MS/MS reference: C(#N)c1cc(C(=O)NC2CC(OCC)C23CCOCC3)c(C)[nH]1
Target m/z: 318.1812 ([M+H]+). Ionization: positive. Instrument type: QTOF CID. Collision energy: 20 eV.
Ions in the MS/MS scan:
123.081: 13, 133.040: 53, 140.107: 100, 169.122: 4, 186.149: 12, 272.140: 17, 318.182: 10
CCS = 182.0
